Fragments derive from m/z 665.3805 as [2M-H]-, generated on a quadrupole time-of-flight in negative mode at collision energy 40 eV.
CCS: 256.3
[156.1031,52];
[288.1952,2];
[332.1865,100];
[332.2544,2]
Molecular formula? C19H27NO4
Precursor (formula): C38H53N2O8-
Identify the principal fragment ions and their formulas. 332.1865 C19H26NO4-; 156.1031 C8H14NO2-
Translate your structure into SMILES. COc1cccc(C(C)CC(=O)N2CCCCC2CCC(=O)O)c1
